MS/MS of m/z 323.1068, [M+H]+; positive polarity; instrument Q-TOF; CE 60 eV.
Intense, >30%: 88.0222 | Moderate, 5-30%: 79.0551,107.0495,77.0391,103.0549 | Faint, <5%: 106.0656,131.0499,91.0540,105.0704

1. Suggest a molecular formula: C15H18N2O4S
2. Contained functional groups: carboxylic acid, amide, thioether, benzene ring
3. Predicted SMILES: CC(=O)N1CSCC1C(=O)NC(CC(=O)O)c1ccccc1
4. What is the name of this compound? 3-[(3-acetyl-1,3-thiazolidin-4-yl)formamido]-3-phenylpropanoic acid
